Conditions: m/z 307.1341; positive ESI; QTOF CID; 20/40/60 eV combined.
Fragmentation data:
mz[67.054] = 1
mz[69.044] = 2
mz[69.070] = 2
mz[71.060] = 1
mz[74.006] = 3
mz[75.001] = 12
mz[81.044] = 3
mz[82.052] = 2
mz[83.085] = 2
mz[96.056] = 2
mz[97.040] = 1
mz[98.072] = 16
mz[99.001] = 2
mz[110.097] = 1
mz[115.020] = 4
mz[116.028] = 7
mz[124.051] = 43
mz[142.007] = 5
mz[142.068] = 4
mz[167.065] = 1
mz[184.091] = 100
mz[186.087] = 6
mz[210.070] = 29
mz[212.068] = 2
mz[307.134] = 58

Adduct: [M+H]+
Formula: C13H18N6OS
Fragments: 210.070 C9H12N3OS+; 184.091 C8H14N3S+; 142.007 C4H4N3OS+; 124.051 C5H6N3O+; 116.028 C3H6N3S+; 98.072 C4H8N3+; 81.044 C4H5N2+
Smiles: Cn1cc(NC(=O)Nc2nnc(CC3CCCC3)s2)cn1
